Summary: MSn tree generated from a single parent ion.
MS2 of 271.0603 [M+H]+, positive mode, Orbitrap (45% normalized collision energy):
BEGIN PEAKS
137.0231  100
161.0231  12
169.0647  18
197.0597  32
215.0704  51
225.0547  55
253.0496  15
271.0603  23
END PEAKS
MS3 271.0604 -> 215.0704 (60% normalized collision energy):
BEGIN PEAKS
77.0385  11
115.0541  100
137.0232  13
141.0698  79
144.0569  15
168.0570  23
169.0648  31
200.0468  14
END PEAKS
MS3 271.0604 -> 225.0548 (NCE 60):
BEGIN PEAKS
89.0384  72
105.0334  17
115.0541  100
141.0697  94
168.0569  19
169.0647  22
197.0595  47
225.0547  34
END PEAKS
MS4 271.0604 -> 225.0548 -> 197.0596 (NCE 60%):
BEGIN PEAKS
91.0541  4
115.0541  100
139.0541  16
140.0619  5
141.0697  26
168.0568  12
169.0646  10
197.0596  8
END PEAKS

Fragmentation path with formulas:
C15H11O5+ -(C2O2)-> C13H11O3+
C15H11O5+ -(CH2O2)-> C14H9O3+ -(CO)-> C13H9O2+
Formula	C15H10O5
Np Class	Shikimates and Phenylpropanoids; Flavonoids; Aurones
Name	Sulfuretin
Smiles	O=C1C(=Cc2ccc(O)c(O)c2)Oc2cc(O)ccc21
